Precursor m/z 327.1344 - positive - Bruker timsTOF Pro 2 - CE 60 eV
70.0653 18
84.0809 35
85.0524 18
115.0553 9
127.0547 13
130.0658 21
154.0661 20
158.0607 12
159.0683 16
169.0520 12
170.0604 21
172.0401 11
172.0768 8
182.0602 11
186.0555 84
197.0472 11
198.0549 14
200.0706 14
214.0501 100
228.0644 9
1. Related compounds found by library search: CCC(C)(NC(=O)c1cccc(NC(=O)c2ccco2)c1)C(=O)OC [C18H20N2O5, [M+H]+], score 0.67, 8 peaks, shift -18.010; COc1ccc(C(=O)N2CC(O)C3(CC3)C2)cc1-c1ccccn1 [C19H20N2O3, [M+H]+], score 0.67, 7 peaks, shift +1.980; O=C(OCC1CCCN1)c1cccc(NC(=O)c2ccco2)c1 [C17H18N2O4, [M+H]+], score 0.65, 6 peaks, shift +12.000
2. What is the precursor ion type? [M+H-CH3OH]+
3. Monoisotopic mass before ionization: 358.1529
4. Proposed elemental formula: C19H22N2O5
5. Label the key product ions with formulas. 214.0501 C12H8NO3+; 186.0555 C11H8NO2+; 170.0604 C11H8NO+; 154.0661 C11H8N+; 130.0658 C9H8N+; 85.0524 C4H7NO+; 84.0809 C5H10N+; 70.0653 C4H8N+
6. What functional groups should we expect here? amide, methoxy, benzene ring, pyrrolidine, furan
7. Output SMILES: COCc1ccc(C(=O)Nc2cccc(OCC(=O)N3CCCC3)c2)o1
8. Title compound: 5-(methoxymethyl)-N-{3-[2-oxo-2-(pyrrolidin-1-yl)ethoxy]phenyl}furan-2-carboxamide
